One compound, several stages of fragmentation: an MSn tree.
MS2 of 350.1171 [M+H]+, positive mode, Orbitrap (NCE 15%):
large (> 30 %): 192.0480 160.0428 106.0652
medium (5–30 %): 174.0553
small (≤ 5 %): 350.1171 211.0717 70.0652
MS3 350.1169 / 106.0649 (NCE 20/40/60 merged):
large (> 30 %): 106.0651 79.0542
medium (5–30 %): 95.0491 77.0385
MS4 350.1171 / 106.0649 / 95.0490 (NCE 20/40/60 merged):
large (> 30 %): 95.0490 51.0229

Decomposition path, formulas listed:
C16H20N3O4S+, minus C9H12N2O4S gives C7H8N+
Give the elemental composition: C16H19N3O4S
Which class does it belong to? Lactams / Beta lactams
How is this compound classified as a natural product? Amino acids and Peptides / β-lactams / Penicillins
Can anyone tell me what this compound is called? Ampicillin
Give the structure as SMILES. CC1(C)SC2C(NC(=O)C(N)c3ccccc3)C(=O)N2C1C(=O)O
